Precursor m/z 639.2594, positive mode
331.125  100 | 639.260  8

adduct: [2M+Na]+
neutral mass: 308.1348
formula: C13H19F3N2O3
precursor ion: C26H38F6N4NaO6+
instrument: Bruker timsTOF Pro 2
collision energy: 20 eV
ccs: 222.0
